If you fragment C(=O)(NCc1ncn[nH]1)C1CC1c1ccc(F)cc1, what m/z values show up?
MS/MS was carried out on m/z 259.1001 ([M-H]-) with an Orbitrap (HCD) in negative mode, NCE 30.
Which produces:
# Big peaks (above 30% of base peak)
98.0354 / 178.0666 / 259.0993 [C13H12FN4O-]
# Mid-size peaks (5-30%)
41.9981 [CNO-] / 68.0249 [C2H2N3-] / 97.0514 [C3H5N4-]
